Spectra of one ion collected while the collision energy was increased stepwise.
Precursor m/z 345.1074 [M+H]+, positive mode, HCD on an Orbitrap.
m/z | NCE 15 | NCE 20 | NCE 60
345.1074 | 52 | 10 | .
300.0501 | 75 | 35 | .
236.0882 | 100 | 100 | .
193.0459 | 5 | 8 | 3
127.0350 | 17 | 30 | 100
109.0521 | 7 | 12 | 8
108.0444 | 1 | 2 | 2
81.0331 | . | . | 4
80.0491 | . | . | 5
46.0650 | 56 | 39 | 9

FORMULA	C15H18F2N2O3S
SMILES	CN(C)C(CNS(=O)(=O)Cc1cc(F)ccc1F)c1ccco1
